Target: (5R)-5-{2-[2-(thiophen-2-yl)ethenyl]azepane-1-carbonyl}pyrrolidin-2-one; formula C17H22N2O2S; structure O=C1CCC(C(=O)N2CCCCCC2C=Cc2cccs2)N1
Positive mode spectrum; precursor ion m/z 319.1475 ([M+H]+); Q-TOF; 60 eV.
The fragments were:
77.038 | 43 "C6H5+"; 79.054 | 25 "C6H7+"; 84.044 | 100 "C4H6NO+"; 91.054 | 32; 93.033 | 43 "C6H5O+"; 97.010 | 78; 98.097 | 38 "C6H12N+"; 121.029 | 50 "C7H5O2+"; 123.027 | 50 "C7H7S+"; 134.018 | 20 "C8H6S+"; 143.005 | 52; 149.042 | 27 "C9H9S+"
CCS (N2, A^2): 166.5
